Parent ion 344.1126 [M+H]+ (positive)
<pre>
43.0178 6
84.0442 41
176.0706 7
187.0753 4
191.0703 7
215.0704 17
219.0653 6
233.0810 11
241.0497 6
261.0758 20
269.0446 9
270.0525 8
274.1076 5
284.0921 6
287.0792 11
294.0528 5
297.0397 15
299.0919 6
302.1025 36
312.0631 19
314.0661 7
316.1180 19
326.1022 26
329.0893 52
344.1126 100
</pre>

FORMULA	C18H17NO6
NEUTRAL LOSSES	CH3 (a methyl radical) to 329.0893
NP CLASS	Polyketides / Aromatic polyketides / Usnic acid and derivatives
NAME	Usenamine A
SMILES	CC(=O)c1c(O)c(C)c(O)c2c1OC1=CC(=O)C(=C(C)N)C(=O)C12C
REPORTED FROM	Dolichousnea longissima
INSTRUMENT	Orbitrap ID-X, MSn scans merged into one pseudo-MS2
COLLISION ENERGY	NCE 20/30/40/60 merged
